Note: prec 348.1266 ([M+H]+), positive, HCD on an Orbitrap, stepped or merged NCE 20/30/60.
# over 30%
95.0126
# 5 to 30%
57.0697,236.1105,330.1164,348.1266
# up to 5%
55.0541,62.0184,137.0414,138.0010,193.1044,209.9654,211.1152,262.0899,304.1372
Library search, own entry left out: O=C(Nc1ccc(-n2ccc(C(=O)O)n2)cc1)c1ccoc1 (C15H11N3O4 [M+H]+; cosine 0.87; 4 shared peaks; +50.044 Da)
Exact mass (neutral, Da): 347.1191
State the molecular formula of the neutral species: C18H21NO4S
Assigned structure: CC(C)(C)C1CCc2c(sc(NC(=O)c3ccco3)c2C(=O)O)C1
Can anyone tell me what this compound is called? CaCCinh-A01
